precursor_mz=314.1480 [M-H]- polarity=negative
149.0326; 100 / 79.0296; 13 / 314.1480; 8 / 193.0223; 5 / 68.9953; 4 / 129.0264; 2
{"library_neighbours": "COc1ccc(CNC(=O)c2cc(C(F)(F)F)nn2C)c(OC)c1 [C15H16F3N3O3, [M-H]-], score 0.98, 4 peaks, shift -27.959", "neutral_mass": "315.1558", "formula": "C15H20F3N3O", "fragments": "149.0326 C5H4F3N2-; 79.0296 C4H3N2-; 68.9953 CF3-", "rdbe": "6", "groups": "amide, pyrazole, trifluoromethyl", "smiles": "CC(NC(=O)c1cc(C(F)(F)F)nn1C)C1CC2CCC1C2", "instrument": "Orbitrap ID-X", "collision_energy": "NCE 30%"}
